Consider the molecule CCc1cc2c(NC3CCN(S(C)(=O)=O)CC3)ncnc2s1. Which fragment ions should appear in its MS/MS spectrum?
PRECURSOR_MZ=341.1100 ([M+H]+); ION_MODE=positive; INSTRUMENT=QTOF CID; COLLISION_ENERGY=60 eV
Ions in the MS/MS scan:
big peaks: 84.0810 [C5H10N+] / 163.0329 [C8H7N2S+] / 164.0370 / 165.0360 / 180.0596 [C8H10N3S+] / 206.0751 [C10H12N3S+]
mid-size peaks: 148.0095 [C7H4N2S+] / 179.0627
Ion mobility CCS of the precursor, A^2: 175.6
